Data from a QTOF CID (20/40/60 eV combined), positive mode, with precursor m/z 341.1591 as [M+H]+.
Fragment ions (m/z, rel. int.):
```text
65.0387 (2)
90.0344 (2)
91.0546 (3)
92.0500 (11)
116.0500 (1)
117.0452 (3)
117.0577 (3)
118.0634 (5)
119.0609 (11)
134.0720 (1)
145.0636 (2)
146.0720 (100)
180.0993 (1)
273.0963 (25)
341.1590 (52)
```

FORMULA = C16H19F3N4O
SMILES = Cc1cnc2c(cnn2CC(=O)N(CC(F)(F)F)C2CCCC2)c1
